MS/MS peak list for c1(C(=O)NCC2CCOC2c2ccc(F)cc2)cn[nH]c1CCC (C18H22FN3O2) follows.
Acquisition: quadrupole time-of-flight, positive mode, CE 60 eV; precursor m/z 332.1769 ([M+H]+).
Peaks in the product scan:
68.013; 4.0 (C3H2NO+)
69.045; 8.8 (C3H5N2+)
70.065; 7.6 (C4H8N+)
80.037; 4.0 (C4H4N2+)
80.049; 4.4 (C5H6N+)
81.045; 20.9 (C4H5N2+)
82.065; 5.5 (C5H8N+)
83.030; 2.5
92.050; 17.8 (C6H6N+)
95.025; 9.1
107.061; 4.6 (C6H7N2+)
108.032; 16.9 (C5H4N2O+)
109.041; 54.8
109.077; 13.6 (C6H9N2+)
111.092; 4.4 (C6H11N2+)
119.061; 32.8 (C7H7N2+)
123.025; 3.0 (C7H4FO+)
133.045; 5.0 (C9H6F+)
137.071; 100.0 (C7H9N2O+)
146.053; 27.1 (C10H7F+)
CCS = 180.8
